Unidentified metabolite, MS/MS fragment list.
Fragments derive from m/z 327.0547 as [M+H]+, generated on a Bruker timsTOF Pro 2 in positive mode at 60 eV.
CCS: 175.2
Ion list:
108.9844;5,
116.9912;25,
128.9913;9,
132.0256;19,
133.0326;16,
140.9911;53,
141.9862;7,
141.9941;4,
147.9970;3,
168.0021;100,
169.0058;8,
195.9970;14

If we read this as [M+H]+, the neutral should be 327.0547 - 1.0073 = 326.0474 Da.
Formula: C14H12ClFN2O4, +1.4 ppm, RDBE 9 (one of 101 candidates at 10 ppm).
Here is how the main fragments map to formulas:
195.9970 C9H4ClFNO+, loss of C5H9NO3
168.0021 C8H4ClFN+, loss of C6H9NO4
133.0326 C8H4FN+, loss of C6H9ClNO4
132.0256 C8H3FN+, loss of C6H10ClNO4
128.9913 C6H3ClF+, loss of C8H10N2O4
Annotation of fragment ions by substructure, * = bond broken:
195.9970 *c1cc(-c2cccc(Cl)c2F)no1
128.9913 *c1cccc(Cl)c1F
Structure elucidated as O=C(c1cc(-c2cccc(Cl)c2F)no1)N1CC(O)C(O)C1; its formula is C14H12ClFN2O4.
